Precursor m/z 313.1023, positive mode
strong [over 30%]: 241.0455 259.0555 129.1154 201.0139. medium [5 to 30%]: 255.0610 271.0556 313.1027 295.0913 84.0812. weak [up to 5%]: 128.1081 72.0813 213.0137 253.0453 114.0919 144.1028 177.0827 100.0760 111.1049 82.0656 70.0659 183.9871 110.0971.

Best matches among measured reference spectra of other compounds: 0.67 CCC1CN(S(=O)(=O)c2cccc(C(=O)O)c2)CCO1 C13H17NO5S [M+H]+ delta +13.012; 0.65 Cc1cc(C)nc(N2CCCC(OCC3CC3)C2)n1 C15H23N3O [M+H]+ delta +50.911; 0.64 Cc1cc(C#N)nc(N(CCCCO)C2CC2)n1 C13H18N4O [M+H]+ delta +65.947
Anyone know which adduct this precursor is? [M+H]+
Elemental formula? C14H17FN2O3S
Fragment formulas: 259.0555 C10H12FN2O3S+, 255.0610 C11H12FN2O2S+, 241.0455 C10H10FN2O2S+, 201.0139 C7H6FN2O2S+, 129.1154 C7H15NO+
Translate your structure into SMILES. CCC1CN(S(=O)(=O)c2cccc(F)c2C#N)CC(C)O1
Assigned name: 2-[(2-ethyl-6-methylmorpholin-4-yl)sulfonyl]-6-fluorobenzonitrile
Which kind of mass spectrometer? Bruker timsTOF Pro 2
Which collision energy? 20 eV
Collision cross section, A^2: 181.1
